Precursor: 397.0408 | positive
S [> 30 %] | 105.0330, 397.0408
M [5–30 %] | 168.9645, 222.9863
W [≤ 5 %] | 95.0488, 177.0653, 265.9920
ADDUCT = [M+H]+
FORMULA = C17H13BrN6O
PRECURSOR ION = C17H14BrN6O+
FRAGMENTS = 168.9645 C7H6Br+
SMILES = c1ccccc1-c1nc(Cn2nnc(Cc3ccccc3Br)n2)no1
INSTRUMENT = Orbitrap ID-X
COLLISION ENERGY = NCE 20
